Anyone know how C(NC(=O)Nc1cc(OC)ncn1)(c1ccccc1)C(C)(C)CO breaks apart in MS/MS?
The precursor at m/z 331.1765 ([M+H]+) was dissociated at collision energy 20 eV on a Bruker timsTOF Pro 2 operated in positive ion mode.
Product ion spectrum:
strong (>30%): 105.070 152.046 [C6H6N3O2+] 169.073 [C6H9N4O2+] 180.139 [C11H18NO+]
medium (5-30%): 91.055 [C7H7+] 119.086 [C9H11+] 126.067 [C5H8N3O+] 145.102 [C11H13+] 163.112 [C11H15O+] 331.177 [C17H23N4O3+]
weak (<5%): 150.129 [C10H16N+]
